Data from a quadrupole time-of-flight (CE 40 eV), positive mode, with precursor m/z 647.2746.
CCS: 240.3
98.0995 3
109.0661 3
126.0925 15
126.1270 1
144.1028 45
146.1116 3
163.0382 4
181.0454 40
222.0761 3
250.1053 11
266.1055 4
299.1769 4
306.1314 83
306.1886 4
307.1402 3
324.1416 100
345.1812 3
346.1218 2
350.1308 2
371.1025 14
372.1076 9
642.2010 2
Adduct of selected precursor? [2M+H]+. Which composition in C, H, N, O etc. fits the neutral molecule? C17H19F2NO3. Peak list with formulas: 144.1028 C7H14NO2+, 126.0925 C7H12NO+. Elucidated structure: C1(C(=O)N(CC(C)C(=O)O)C2CC2)CC1c1cccc(F)c1F.
